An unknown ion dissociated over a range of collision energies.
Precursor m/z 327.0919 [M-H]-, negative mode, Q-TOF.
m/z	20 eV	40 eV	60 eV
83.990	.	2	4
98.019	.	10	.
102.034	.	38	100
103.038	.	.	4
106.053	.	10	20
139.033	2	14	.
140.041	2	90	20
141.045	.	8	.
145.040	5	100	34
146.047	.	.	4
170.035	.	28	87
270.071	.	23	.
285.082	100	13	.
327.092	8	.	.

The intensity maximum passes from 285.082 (C14H13N4OS-) at low energy to 102.034 (C7H4N-) at high energy.
{"fragments": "285.082 C14H13N4OS-; 170.035 C9H4N3O-; 145.040 C8H5N2O-; 140.041 C6H8N2S-; 139.033 C6H7N2S-; 102.034 C7H4N-", "formula": "C16H16N4O2S", "smiles": "CCc1nc(NC(=O)c2ccccc2-c2nnc(C)o2)sc1C"}
